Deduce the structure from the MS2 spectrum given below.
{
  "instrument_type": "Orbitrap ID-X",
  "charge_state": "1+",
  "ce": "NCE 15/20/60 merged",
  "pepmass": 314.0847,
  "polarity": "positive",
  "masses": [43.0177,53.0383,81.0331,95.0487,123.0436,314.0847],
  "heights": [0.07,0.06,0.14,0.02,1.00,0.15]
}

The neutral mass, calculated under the [M+H-H2O]+ assumption, is 314.0847 + 17.0033 = 331.0880 Da.
Mass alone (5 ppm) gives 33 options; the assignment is C17H17NO4S, error +0.5 ppm, RDBE 10.
Fragments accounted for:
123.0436 C7H7O2+, loss of C10H9NOS
81.0331 C5H5O+, loss of C12H11NO2S
53.0383 C4H5+, loss of C13H11NO3S
43.0177 C2H3O+, loss of C15H13NO2S
Matched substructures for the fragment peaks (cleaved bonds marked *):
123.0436 *C(=O)c1cc(C)oc1C
Solution: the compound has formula C17H17NO4S and SMILES Cc1cc(C(=O)NCC(O)(c2ccoc2)c2cccs2)c(C)o1.
